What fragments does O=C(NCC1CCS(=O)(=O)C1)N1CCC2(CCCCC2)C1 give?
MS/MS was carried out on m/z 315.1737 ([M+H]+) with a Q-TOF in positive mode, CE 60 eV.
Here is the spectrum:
81.0698	100
79.0542	33
95.0859	18
67.0543	18
93.0702	9
77.0386	9
166.1227	8
138.1279	8
